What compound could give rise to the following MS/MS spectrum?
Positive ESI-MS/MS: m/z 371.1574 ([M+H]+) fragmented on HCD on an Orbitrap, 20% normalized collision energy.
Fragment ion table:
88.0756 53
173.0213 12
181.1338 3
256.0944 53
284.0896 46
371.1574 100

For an [M+H]+ ion, the uncharged species has mass 371.1574 - 1.0073 = 370.1501 Da.
Of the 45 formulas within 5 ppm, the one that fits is C18H21F3N2O3 (-0.8 ppm, RDBE 8).
Major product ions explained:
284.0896 C14H13F3NO2+, loss of morpholine (C4H9NO)
256.0944 C13H13F3NO+, loss of C5H9NO2
181.1338 C10H17N2O+, loss of C8H5F3O2
173.0213 C8H4F3O+, loss of C10H18N2O2
88.0756 C4H10NO+, loss of C14H12F3NO2
Note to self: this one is O=C(c1cccc(C(F)(F)F)c1)N1CCC(C(=O)N2CCOCC2)CC1, C18H21F3N2O3.
